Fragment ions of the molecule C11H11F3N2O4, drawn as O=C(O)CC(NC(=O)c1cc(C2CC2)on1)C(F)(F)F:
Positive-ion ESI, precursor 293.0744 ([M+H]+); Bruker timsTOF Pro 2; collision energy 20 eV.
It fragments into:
large:
275.0641 [C11H10F3N2O3+],153.0666,136.0395 [C7H6NO2+],233.0537 [C9H8F3N2O2+]
medium:
123.0059 [C4H2F3O+],247.0699 [C10H10F3N2O2+]
small:
166.0113 [C5H3F3NO2+],154.0502,135.0552 [C7H7N2O+]
